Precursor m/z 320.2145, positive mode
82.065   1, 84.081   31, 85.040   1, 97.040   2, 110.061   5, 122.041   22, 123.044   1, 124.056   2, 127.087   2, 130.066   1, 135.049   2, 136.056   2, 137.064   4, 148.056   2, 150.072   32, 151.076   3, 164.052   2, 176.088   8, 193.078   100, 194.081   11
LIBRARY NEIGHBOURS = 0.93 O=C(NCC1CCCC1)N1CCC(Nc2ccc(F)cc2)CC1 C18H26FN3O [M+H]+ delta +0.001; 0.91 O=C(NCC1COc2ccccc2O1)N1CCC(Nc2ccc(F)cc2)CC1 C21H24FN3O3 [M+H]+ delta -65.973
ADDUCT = [M+H]+
NEUTRAL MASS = 319.2060
FORMULA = C18H26FN3O
DIAGNOSTIC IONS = 84.081 = tetrahydropyridinium (piperidine type)
SMILES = CCC1(CNC(=O)N2CCC(Nc3ccccc3F)CC2)CC1
INSTRUMENT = Bruker timsTOF Pro 2
COLLISION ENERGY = 40 eV
